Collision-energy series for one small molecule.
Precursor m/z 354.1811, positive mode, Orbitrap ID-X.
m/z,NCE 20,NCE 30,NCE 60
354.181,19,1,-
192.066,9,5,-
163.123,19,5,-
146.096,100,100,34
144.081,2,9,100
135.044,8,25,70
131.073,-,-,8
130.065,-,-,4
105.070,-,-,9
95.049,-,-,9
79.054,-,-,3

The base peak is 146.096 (C10H12N+) when the collision energy is low and 144.081 (C10H10N+) when it is high.
Adduct: [M+H]+
Fragments: 163.123 C10H15N2+; 146.096 C10H12N+; 144.081 C10H10N+; 135.044 C8H7O2+
Formula: C20H23N3O3
Smiles: COc1ccccc1C(=O)NCC(=O)NC1CN(C)Cc2ccccc21
